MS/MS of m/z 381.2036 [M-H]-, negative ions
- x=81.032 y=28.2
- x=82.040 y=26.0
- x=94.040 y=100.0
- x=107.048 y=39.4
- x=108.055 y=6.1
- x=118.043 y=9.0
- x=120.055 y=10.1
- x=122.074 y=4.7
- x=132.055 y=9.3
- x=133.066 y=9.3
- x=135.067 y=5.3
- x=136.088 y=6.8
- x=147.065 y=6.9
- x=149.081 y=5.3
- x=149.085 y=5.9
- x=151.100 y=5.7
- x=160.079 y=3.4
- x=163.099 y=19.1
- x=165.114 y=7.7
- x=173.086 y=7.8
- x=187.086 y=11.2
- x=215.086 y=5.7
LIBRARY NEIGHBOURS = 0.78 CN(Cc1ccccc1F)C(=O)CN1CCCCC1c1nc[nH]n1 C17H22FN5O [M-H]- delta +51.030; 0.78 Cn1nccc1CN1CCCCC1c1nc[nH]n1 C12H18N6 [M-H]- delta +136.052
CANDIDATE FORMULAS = C19H30N2O6 (+1.3 ppm), C20H26N6O2 (-2.2 ppm), C17H35FN2O2S2 (-4.0 ppm), C17H29F3N2O4 (+7.7 ppm); 55 CHNOPSFCl formulas within 10 ppm
FORMULA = C20H26N6O2
PRECURSOR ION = C20H25N6O2-
FRAGMENTS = 187.086 C11H11N2O-; 163.099 C8H11N4-; 120.055 C6H6N3-; 94.040 C4H4N3-; 82.040 C3H4N3-
GROUPS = amide; tertiary amine; benzene ring; piperidine
SMILES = O=C(CN1CCCCC1c1nc[nH]n1)NCc1cccc(C(=O)NC2CC2)c1
INSTRUMENT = Bruker timsTOF Pro 2
COLLISION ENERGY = 60 eV
CCS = 197.7
